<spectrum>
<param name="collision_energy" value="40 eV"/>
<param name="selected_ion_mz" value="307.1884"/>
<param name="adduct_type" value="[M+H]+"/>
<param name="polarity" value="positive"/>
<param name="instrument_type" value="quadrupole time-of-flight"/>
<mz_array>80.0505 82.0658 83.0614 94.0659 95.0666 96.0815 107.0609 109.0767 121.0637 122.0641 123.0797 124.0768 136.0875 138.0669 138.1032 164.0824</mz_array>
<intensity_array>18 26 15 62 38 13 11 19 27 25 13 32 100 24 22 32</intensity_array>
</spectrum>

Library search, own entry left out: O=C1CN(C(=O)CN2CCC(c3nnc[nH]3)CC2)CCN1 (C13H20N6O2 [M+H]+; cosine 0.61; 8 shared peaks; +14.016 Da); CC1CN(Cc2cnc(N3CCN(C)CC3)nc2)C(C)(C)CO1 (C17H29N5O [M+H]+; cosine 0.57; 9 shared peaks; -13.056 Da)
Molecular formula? C14H22N6O2
Which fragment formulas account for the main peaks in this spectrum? 124.0768 C7H10NO+, 123.0797 C8H11O+, 121.0637 C8H9O+, 109.0767 C6H9N2+, 94.0659 C6H8N+, 83.0614 C4H7N2+, 82.0658 C5H8N+, 80.0505 C5H6N+
Key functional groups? amide
Annotation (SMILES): C1CCOCC1CNC(=O)C1=C(C)N(C)c2nnnn2C1C
